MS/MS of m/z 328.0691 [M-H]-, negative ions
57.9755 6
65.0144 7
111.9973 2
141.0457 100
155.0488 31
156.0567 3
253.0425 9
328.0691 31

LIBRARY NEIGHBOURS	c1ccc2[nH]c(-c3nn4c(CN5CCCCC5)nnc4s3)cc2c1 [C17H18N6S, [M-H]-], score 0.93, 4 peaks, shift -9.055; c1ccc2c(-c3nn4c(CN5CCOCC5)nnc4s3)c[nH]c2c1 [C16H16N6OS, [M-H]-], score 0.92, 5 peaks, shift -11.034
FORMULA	C15H15N5S2
FRAGMENTS	253.0425 C12H7N5S-
SMILES	CCCSCc1nnc2sc(-c3cc4ccccc4[nH]3)nn12
INSTRUMENT	Orbitrap ID-X, MSn scans merged into one pseudo-MS2
COLLISION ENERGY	stepped or merged NCE 20/40/45/60
